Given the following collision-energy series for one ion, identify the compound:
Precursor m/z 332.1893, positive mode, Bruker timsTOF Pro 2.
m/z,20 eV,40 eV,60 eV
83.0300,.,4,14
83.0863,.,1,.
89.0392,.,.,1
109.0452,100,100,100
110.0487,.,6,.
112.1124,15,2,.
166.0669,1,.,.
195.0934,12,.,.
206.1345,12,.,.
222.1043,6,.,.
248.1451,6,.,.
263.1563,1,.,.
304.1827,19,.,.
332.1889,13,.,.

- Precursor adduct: [M+H]+
- Formula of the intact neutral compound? C17H22FN5O
- Title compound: N-cyclohexyl-N-[(4-fluorophenyl)methyl]-2-(5-methyl-1H-1,2,3,4-tetrazol-1-yl)acetamide
- Molecular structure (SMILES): Cc1nnnn1CC(=O)N(Cc1ccc(F)cc1)C1CCCCC1
